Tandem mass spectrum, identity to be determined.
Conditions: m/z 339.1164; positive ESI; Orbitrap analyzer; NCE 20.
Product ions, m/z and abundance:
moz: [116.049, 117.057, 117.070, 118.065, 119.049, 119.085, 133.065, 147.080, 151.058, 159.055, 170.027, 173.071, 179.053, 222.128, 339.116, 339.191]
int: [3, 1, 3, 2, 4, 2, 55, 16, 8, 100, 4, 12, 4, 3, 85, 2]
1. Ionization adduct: [M+H]+
2. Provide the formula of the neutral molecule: C19H18N2O2S
3. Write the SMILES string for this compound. Cc1ccc(C)c(C(=O)CSc2nnc(-c3ccccc3C)o2)c1
